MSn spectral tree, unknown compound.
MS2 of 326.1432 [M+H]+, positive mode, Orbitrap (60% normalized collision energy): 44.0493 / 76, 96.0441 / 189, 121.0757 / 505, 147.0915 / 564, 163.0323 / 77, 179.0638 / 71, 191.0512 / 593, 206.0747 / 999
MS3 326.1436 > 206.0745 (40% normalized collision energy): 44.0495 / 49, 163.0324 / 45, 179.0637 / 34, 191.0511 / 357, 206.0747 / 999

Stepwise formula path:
C17H20N5S+ -(C7H8N2)-> C10H12N3S+
{"formula": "C17H19N5S", "smiles": "CCc1cc2c(N3CCN(c4ccccn4)CC3)ncnc2s1"}
